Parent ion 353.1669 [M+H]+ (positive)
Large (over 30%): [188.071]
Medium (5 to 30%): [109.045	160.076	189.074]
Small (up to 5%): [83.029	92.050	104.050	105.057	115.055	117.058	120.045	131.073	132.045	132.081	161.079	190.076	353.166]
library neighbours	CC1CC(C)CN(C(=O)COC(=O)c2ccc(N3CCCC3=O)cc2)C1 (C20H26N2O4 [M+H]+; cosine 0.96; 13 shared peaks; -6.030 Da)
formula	C21H21FN2O2
fragments	188.071 C11H10NO2+; 109.045 C7H6F+
smiles	O=C1CCCN1c1ccc(C(=O)N(Cc2ccccc2F)C2CC2)cc1
name	N-cyclopropyl-N-[(2-fluorophenyl)methyl]-4-(2-oxopyrrolidin-1-yl)benzamide
instrument	Bruker timsTOF Pro 2
collision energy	20/40/60 eV combined
ccs	186.0
